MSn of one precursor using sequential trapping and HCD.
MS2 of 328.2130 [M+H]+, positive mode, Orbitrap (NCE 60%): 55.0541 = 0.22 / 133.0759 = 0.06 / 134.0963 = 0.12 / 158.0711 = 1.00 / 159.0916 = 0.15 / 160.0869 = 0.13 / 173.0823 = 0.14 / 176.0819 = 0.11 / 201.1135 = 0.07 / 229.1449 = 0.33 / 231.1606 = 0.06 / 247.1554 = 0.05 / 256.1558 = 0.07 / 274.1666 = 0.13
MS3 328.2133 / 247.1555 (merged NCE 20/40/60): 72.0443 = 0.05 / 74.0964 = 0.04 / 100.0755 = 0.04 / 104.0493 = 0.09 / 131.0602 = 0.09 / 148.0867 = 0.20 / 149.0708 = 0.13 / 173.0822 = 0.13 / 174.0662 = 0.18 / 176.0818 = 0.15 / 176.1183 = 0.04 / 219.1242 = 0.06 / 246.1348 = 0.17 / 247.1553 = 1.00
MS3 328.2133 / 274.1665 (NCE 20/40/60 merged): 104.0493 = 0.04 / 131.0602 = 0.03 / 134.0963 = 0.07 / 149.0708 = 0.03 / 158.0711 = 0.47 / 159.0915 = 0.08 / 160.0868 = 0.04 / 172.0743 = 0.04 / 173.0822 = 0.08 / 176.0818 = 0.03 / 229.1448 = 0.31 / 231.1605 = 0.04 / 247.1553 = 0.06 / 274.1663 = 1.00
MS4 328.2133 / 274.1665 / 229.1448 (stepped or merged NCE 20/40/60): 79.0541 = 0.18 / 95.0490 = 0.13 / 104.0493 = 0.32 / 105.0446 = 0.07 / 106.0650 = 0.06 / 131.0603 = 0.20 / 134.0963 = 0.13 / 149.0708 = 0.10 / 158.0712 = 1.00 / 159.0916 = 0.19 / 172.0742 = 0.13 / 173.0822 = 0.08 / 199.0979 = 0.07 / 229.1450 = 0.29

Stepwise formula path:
C18H26N5O+, minus C4H6 gives C14H20N5O+, minus CH3NO gives C13H17N4+
Question: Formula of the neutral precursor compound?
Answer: C18H25N5O
Question: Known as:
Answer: N-(CYCLOPROPYLMETHYL)-4-(DIETHYLAMINO)-5,7-DIMETHYLPYRIDO[2,3-D]PYRIMIDINE-2-CARBOXAMIDE
Question: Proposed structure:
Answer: CCN(CC)c1nc(C(=O)NCC2CC2)nc2nc(C)cc(C)c12
